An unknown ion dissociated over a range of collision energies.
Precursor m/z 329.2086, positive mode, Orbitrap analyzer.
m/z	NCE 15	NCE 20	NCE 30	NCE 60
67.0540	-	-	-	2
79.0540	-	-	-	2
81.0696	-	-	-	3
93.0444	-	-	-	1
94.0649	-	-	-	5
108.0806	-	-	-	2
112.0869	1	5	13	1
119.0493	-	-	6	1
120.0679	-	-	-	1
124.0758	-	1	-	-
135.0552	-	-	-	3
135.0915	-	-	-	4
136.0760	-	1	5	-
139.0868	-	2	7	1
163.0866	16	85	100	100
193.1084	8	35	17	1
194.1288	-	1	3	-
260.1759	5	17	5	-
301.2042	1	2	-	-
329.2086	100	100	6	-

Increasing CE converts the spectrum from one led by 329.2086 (C17H25N6O+) to one led by 163.0866 (C9H11N2O+).
- Fragmented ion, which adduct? [M+H]+
- Candidate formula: C17H24N6O
- Proposed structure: C1CCCc2nn(C)c(C(=O)N3CCCC(Cn4ccnn4)C3)c21
- Compound: 2-methyl-3-{3-[(1H-1,2,3-triazol-1-yl)methyl]piperidine-1-carbonyl}-4,5,6,7-tetrahydro-2H-indazole
